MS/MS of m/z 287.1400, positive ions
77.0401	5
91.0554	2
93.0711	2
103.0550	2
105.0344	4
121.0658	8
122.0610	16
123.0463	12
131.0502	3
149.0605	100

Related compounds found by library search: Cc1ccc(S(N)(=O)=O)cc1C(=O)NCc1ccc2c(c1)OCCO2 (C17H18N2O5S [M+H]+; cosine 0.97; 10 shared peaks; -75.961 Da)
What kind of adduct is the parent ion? [M+H]+
What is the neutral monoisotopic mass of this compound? 286.1317
Formula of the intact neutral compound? C16H18N2O3
Informative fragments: 91.0554 = benzyl/tropylium, 77.0401 = phenyl
What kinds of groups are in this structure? amide; benzene ring
Structure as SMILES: Cc1cc(C)c(C(=O)NCc2ccc3c(c2)OCCO3)[nH]1
Instrument: Bruker timsTOF Pro 2
Energy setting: 40 eV
